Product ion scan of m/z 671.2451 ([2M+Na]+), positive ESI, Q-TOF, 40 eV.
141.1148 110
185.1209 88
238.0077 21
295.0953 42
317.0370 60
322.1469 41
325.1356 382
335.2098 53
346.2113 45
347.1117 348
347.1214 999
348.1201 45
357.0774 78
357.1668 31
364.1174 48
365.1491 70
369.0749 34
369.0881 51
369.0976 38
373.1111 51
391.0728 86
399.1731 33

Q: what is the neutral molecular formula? C16H18F2N2O3
Resolved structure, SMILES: CN1C(=O)CCC1C(=O)N1CCOC(c2ccc(F)c(F)c2)C1
